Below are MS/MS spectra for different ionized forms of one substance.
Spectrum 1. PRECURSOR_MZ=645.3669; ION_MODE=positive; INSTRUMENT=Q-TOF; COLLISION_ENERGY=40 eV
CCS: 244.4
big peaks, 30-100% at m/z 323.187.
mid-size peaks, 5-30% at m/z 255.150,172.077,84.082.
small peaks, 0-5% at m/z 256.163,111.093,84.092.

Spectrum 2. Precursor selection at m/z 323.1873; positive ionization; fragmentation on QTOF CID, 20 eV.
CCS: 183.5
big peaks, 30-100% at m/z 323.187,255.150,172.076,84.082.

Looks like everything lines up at 322.1798 from 645.3669 as [2M+H]+; 322.1800 from 323.1873 as [M+H]+ neutral.
FORMULA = C19H22N4O
FRAGMENTS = from the [M+H]+ precursor, 255.150 C16H19N2O+, 172.076 C11H10NO+, 84.082 C5H10N+
SMILES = CCc1cccc2c(C(=O)N3CCCC(n4ccnc4)C3)c[nH]c12
